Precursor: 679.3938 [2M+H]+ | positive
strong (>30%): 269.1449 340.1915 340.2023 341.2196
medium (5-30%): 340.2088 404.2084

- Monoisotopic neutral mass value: 339.1947
- Which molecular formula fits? C20H25N3O2
- Which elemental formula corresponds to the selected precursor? C40H51N6O4+
- MS2 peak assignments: 340.2023 C20H26N3O2+
- MS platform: Bruker timsTOF Pro 2
- CE: 40 eV
- Collision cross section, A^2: 248.8
